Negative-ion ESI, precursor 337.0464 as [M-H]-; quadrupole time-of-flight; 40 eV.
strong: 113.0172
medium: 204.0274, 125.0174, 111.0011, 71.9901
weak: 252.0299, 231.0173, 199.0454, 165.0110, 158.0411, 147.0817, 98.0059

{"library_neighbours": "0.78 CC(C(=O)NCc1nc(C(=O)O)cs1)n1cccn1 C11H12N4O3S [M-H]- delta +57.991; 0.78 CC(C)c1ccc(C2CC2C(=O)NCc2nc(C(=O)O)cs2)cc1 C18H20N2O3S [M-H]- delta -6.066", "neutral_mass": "338.0537", "formula": "C15H12F2N2O3S", "fragments": "158.0411 C10H5FN-; 125.0174 C5H5N2S-", "name": "2-({[2-(2,4-difluorophenyl)cyclopropyl]formamido}methyl)-1,3-thiazole-4-carboxylic acid", "smiles": "O=C(O)c1csc(CNC(=O)C2CC2c2ccc(F)cc2F)n1"}
